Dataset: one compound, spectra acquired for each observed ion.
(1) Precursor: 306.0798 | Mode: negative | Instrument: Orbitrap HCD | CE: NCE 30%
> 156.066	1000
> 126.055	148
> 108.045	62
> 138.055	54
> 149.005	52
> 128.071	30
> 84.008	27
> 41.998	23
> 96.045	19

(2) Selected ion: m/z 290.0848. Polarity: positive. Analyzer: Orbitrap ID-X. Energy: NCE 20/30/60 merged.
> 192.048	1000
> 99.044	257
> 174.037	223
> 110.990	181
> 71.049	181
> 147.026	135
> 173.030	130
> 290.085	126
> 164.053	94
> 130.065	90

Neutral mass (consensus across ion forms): 307.0871 from 306.0798 as [M-H]-, 307.0881 from 290.0848 as [M+H-H2O]+
{"formula": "C15H17NO4S", "fragments": "from the [M-H]- precursor, 156.066 C7H10NO3-; 149.005 C8H5OS-; 138.055 C7H8NO2-; 126.055 C6H8NO2-; 108.045 C6H6NO-", "smiles": "s1cccc1-c1ccc(C(O)CNC(=O)C2CCOC2)o1"}
